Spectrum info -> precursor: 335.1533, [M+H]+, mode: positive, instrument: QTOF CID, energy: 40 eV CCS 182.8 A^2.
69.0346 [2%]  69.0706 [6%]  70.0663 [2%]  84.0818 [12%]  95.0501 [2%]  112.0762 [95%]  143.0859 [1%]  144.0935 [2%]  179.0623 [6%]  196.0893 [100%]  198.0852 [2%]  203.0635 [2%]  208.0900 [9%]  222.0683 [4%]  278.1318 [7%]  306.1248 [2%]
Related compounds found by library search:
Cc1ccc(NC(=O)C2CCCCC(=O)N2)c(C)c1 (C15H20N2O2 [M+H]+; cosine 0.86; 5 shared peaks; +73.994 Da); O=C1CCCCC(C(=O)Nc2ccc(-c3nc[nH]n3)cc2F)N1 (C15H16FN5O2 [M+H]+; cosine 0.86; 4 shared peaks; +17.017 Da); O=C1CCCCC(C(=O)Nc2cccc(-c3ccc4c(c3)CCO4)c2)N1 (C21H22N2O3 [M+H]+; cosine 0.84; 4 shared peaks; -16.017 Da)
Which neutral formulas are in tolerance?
C11H22F4N4OS (+2.9 ppm), C18H23ClN2O2 (+3.6 ppm), C17H23N2O3P (+4.2 ppm), C8H18F4N8O2 (-8.6 ppm); 52 CHNOPSFCl formulas within 10 ppm
Elemental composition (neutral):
C18H23ClN2O2
Main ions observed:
196.0893 C11H15ClN+, 112.0762 C6H10NO+, 84.0818 C5H10N+
Which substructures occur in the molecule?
amide; lactam; benzene ring; piperidine; aryl chloride
Identify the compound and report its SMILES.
CC1(C(=O)N2CCC(c3cccc(Cl)c3)CC2)CCC(=O)NC1
Identify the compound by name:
5-[4-(3-chlorophenyl)piperidine-1-carbonyl]-5-methylpiperidin-2-one
